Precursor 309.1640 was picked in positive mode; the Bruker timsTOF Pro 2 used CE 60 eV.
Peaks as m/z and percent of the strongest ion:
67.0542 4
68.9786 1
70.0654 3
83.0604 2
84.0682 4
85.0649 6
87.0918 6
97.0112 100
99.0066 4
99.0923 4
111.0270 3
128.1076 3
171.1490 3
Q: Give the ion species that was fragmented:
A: [M+H]+
Q: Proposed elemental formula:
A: C16H24N2O2S
Q: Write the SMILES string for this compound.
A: O=C(CCc1cccs1)N1CCN(CC2CCCO2)CC1
